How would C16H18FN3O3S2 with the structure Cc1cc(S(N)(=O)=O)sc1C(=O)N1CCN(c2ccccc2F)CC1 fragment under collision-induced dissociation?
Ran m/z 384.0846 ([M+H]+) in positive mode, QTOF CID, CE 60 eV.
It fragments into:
strong (30-100%): 203.979 186.953 122.990 94.995
medium (5-30%): 157.950 140.947 138.985 130.963 110.990 85.010 77.002 68.980
Collision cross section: 192.6
